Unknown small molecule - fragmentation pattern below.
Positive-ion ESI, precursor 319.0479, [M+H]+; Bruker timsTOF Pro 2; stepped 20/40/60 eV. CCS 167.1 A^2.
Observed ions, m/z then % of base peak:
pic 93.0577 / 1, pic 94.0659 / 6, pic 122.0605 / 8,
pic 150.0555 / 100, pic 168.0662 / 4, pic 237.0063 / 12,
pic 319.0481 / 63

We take [M+H]+, so the intact neutral weighs 319.0479 - 1.0073 = 318.0406 Da.
Accurate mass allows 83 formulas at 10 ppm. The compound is C11H9F3N4O2S (+2.5 ppm, 8 rings plus double bonds).
My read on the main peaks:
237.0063 C6H4F3N4OS+, loss of C5H6O
150.0555 C8H8NO2+, loss of C3H2F3N3S
122.0605 C7H8NO+, loss of C4H2F3N3OS
Structural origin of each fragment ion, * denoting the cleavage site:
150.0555 *C(=O)c1coc(CC2CC2)n1
122.0605 *c1coc(CC2CC2)n1
What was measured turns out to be O=C(Nc1nnc(C(F)(F)F)s1)c1coc(CC2CC2)n1, i.e. C11H9F3N4O2S.
